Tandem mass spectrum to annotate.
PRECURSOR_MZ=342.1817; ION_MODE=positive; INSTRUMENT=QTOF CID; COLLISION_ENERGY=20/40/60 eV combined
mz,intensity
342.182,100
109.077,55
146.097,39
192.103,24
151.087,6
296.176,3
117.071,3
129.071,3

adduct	[M+H]+
neutral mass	341.1739
precursor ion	C19H24N3O3+
fragments	296.176 C18H22N3O+, 192.103 C11H14NO2+, 151.087 C8H11N2O+, 146.097 C10H12N+, 117.071 C9H9+, 109.077 C6H9N2+
neutral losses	CH2O2 (formic acid (or H2O + CO)) to 296.176
formula	C19H23N3O3
rdbe	10
groups	carboxylic acid; amide; benzene ring; pyrrolidine; pyrazole
smiles	Cc1nn(C)cc1CCC(=O)N1CCC(C(=O)O)(c2ccccc2)C1
